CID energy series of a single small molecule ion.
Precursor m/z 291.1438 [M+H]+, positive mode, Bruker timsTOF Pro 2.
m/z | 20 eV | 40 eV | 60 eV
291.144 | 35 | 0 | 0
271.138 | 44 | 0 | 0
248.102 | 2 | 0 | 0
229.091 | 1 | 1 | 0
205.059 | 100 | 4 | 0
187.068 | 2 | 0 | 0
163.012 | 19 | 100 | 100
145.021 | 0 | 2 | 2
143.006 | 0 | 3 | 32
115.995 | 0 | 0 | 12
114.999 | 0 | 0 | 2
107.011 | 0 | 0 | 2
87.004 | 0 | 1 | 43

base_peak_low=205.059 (C8H8F3N2O+); base_peak_high=163.012 (C5H2F3N2O+)
Determine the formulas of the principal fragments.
271.138 C12H17F2N4O+, 205.059 C8H8F3N2O+, 163.012 C5H2F3N2O+, 143.006 C5HF2N2O+
Elemental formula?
C12H17F3N4O
What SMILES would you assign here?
CC(C)n1ncc(C(=O)N2CCNCC2)c1C(F)(F)F
